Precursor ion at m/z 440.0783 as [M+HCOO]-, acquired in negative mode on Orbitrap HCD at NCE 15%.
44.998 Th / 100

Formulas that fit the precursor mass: C18H19Cl2N3O3 (-0.6 ppm), C16H14F5NO5 (+2.2 ppm), C12H16F3N7OS2 (-2.2 ppm), C15H19ClFNO8 (+4.5 ppm); 84 CHNOPSFCl formulas within 5 ppm
Deduce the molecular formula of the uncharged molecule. C18H19Cl2N3O3
Which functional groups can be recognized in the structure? amide, alcohol, benzene ring, pyrrolidine, aryl chloride
Translate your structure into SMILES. CCc1nnc(C2CC(O)CN2C(=O)C2CC2c2ccc(Cl)cc2Cl)o1
